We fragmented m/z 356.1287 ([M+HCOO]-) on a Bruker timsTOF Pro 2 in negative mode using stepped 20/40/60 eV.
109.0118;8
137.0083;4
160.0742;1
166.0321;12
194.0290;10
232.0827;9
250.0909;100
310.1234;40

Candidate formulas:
C14H21N3O3S (+0.4 ppm), C14H19ClFN5 (-2.6 ppm), C11H22FN3O4S (-3.2 ppm), C11H19F2N3O5 (+3.9 ppm); 34 CHNOPSFCl formulas within 10 ppm
Top-ranked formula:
C14H21N3O3S
Which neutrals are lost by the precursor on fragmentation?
CH2O2 (formic acid from the adduct) to 310.1234
What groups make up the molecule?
amide; alcohol; urea; pyrrolidine; thiophene
Resolved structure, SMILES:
CCC1CN(C(=O)CC(NC(N)=O)c2cccs2)CC1O
